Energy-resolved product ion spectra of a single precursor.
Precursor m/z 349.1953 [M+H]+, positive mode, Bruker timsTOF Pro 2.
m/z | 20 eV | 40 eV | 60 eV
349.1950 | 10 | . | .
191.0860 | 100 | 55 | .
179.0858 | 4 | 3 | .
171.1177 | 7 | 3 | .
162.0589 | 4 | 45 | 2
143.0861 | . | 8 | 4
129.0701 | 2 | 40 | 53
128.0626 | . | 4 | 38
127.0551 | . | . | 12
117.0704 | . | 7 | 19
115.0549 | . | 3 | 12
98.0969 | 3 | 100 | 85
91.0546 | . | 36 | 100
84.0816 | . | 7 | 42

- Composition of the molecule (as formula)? C19H28N2O2S
- Annotation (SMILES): c1ccccc1C12CCCCC1CN2S(=O)(=O)N1CCCC(C)C1
